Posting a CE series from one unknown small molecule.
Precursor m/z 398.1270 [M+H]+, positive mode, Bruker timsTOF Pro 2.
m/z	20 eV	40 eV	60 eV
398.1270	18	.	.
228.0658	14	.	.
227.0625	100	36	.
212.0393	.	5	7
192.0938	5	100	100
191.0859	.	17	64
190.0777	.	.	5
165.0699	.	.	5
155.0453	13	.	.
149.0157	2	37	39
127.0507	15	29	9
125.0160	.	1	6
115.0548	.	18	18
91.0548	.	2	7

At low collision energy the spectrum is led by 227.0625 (C15H12Cl+); at high energy, 192.0938 (C15H12+) takes over.
Which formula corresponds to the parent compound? C21H20ClN3O3. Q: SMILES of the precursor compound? CN1C(=O)CN(CC(=O)N2Cc3cc(Cl)ccc3CC2c2ccccc2)C1=O.
